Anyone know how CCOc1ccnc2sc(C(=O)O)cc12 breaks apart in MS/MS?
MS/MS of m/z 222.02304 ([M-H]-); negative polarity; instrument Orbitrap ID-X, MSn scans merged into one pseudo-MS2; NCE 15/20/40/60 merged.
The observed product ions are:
```
• 41.99833=39
• 49.00818=40
• 56.98024=20
• 63.02386=27
• 80.98032=27
• 88.01918=72
• 89.02700=26
• 90.03481=61
• 93.98820=39
• 94.99602=27
• 120.99910=75
• 122.00691=44
• 134.00691=176
• 148.99399=53
• 150.00171=999
• 178.03297=662
• 222.02276=32
```
